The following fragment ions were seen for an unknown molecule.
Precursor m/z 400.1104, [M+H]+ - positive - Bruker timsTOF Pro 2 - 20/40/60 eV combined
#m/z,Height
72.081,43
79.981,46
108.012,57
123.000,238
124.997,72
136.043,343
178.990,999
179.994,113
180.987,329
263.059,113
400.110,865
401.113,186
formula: C17H22ClN3O4S
name: 4-(5-chloro-1-benzofuran-2-carbonyl)-N,N-diethylpiperazine-1-sulfonamide
smiles: CCN(CC)S(=O)(=O)N1CCN(C(=O)c2cc3cc(Cl)ccc3o2)CC1
